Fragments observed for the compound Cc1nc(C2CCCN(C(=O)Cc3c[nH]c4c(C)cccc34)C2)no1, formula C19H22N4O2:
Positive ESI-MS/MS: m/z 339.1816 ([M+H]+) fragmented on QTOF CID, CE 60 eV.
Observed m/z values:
84.081	2	C5H10N+
91.054	5
97.076	2	C5H9N2+
109.076	6	C6H9N2+
115.055	9	C9H7+
117.070	2
126.103	16	C6H12N3+
128.050	2	C9H6N+
129.057	4	C9H7N+
139.087	3	C7H11N2O+
142.066	8	C10H8N+
143.073	14	C10H9N+
144.081	100	C10H10N+
168.113	3	C8H14N3O+
Collision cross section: 181.5
